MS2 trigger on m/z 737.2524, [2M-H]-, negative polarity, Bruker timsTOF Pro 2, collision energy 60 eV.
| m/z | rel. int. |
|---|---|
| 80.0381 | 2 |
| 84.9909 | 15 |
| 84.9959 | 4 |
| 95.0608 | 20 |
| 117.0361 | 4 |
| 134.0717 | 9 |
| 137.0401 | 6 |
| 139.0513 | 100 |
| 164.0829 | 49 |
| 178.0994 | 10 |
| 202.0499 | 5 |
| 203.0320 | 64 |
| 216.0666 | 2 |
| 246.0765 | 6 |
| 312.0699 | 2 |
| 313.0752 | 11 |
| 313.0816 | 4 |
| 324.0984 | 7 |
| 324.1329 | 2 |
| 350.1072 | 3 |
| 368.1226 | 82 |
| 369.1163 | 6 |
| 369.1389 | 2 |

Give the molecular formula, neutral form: C17H18F3N3O3. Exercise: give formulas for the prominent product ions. 368.1226 C17H17F3N3O3-; 164.0829 C8H10N3O-; 95.0608 C5H7N2-. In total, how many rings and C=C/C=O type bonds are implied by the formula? 9. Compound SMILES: CCc1nc[nH]c1C(=O)N1CCOC(c2cccc(OC(F)(F)F)c2)C1. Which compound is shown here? 4-(4-ethyl-1H-imidazole-5-carbonyl)-2-[3-(trifluoromethoxy)phenyl]morpholine.
